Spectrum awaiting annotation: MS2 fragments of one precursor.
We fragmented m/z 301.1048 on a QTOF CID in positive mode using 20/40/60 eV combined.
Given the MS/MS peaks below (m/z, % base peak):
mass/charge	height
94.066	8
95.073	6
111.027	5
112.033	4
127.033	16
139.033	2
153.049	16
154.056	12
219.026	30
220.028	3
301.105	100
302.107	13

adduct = [M+H]+
formula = C13H20N2O2S2
smiles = O=S1(=O)CCC(c2csc(NC3CCCCC3)n2)C1
